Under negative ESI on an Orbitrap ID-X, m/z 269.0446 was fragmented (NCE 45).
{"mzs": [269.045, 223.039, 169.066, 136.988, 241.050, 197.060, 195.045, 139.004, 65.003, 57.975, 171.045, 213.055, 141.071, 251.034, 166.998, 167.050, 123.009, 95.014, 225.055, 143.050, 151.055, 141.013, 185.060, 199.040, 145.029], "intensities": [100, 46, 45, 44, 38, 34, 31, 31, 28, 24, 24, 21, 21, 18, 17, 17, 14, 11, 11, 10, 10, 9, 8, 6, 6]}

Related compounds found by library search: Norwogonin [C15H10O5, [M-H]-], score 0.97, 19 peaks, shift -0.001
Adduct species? [M-H]-
Identify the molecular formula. C15H10O5
Chemical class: Phenylpropanoids and polyketides > Flavonoids > Flavones
Where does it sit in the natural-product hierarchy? Shikimates and Phenylpropanoids; Flavonoids
Resolved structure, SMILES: O=c1cc(-c2ccccc2)oc2cc(O)c(O)c(O)c12
Molecule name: baicalein
